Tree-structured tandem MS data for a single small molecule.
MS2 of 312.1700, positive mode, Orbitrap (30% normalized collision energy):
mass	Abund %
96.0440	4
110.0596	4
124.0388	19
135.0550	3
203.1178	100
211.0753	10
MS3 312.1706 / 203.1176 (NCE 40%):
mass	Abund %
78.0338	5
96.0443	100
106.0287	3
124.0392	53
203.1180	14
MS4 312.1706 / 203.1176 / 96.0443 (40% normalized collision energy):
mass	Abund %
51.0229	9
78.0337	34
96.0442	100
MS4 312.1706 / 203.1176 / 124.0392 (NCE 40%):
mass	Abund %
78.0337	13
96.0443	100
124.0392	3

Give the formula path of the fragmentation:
C18H22N3O2+, minus C6H7NO gives C12H15N2O+, minus C7H9N gives C5H6NO+
{"adduct": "[M+H]+", "formula": "C18H21N3O2", "smiles": "Cc1cc(OCC2CCN(C(=O)c3ccccn3)CC2)ccn1"}
